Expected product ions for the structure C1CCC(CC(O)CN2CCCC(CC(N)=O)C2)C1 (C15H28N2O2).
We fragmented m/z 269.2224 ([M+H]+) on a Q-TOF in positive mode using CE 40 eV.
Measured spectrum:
```
    mz[81.0706]=33 C6H9+
    mz[122.0969]=24 C8H12N+
    mz[126.0918]=100 C7H12NO+
    mz[155.1184]=46 C8H15N2O+
    mz[192.1753]=23 C13H22N+
    mz[234.1860]=83 C15H24NO+
    mz[251.2122]=73 C15H27N2O+
```
CCS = 171.7
